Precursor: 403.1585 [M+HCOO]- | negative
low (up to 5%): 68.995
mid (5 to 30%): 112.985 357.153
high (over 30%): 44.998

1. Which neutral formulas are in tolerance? C12H28FN4O3PS (-0.2 ppm), C19H20F2N4O (-0.6 ppm), C16H33Cl2O2P (+2.2 ppm); 34 CHNOPSFCl formulas within 5 ppm
2. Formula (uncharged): C19H20F2N4O
3. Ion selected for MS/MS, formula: C20H21F2N4O3-
4. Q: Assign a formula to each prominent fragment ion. 357.153 C19H19F2N4O-
5. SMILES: O=C(NCCc1cnc(C2CC2)nc1)N1CCc2c(F)ccc(F)c2C1
6. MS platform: Orbitrap ID-X
7. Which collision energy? 15% (normalized)
